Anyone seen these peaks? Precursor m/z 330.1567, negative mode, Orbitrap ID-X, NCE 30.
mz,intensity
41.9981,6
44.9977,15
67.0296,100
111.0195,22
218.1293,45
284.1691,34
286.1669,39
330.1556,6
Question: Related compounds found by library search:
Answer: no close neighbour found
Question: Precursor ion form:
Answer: [M-H]-
Question: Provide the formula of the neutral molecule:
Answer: C16H21N5O3
Question: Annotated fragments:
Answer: 286.1669 C15H20N5O-, 218.1293 C12H16N3O-, 111.0195 C4H3N2O2-, 67.0296 C3H3N2-, 44.9977 CHO2-, 41.9981 CNO-
Question: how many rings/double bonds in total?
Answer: 9
Question: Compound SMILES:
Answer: CCCc1cc(C(=O)N2CCC(n3cc(C(=O)O)cn3)CC2)n[nH]1
